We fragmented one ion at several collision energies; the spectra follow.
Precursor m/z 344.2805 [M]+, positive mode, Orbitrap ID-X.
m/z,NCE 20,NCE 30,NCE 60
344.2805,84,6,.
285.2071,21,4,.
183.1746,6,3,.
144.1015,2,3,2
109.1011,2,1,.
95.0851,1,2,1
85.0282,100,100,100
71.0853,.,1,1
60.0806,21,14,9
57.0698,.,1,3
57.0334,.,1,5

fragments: 285.2071 C16H29O4+; 85.0282 C4H5O2+; 60.0806 C3H10N+
formula: C19H38NO4+
smiles: CCCCCCCCCCCC(=O)OC(CC(=O)O)C[N+](C)(C)C
name: Lauroylcarnitine
reported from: Homo sapiens
